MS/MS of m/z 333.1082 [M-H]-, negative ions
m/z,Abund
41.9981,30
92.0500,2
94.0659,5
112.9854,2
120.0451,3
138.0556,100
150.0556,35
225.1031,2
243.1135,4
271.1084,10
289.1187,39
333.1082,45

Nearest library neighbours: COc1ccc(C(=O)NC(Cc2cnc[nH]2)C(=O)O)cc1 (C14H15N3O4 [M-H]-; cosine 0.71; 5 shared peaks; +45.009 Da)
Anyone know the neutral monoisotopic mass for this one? 334.1165
Candidate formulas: C12H22F3O5P (-0.7 ppm), C16H18N2O6 (-3.0 ppm), C20H18N2OS (+4.5 ppm), C12H19F5N2OS (+4.9 ppm); 35 CHNOPSFCl formulas within 5 ppm
Neutral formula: C16H18N2O6
Losses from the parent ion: CO2 (carbon dioxide) to 289.1187
Marker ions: 41.9981 = cyanate
What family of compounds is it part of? Organic acids and derivatives > Carboxylic acids and derivatives > Amino acids, peptides, and analogues
Give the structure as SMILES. COc1cccc(C(=O)NC2CC(N)(C(=O)O)C3C(C(=O)O)C23)c1
Identify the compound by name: (1S,2S,4S,5R,6S)-2-amino-4-((3-methoxybenzene-1-carbonyl)amino)bicyclo(3.1.0)hexane-2,6-dicarboxylic acid
Instrument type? Orbitrap ID-X
Energy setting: NCE 20/30/60 merged
